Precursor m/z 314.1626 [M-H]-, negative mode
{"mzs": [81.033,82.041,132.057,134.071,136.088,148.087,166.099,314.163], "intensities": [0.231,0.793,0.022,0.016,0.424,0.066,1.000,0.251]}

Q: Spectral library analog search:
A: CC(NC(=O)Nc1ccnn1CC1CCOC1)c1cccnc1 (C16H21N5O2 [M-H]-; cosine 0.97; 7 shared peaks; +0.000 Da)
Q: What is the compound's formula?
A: C16H21N5O2
Q: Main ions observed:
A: 166.099 C8H12N3O-; 148.087 C8H10N3-; 136.088 C7H10N3-; 82.041 C3H4N3-
Q: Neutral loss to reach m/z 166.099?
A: C8H8N2O
Q: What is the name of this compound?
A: 3-{1-[(oxolan-3-yl)methyl]-1H-pyrazol-5-yl}-1-[1-(pyridin-2-yl)ethyl]urea
Q: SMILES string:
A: CC(NC(=O)Nc1ccnn1CC1CCOC1)c1ccccn1
Q: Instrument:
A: Bruker timsTOF Pro 2
Q: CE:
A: stepped 20/40/60 eV
Q: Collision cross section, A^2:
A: 178.5
